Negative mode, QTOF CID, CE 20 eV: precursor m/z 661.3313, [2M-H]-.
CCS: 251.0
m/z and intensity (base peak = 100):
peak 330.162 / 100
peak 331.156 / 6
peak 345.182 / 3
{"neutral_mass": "331.1696", "formula": "C18H22FN3O2"}
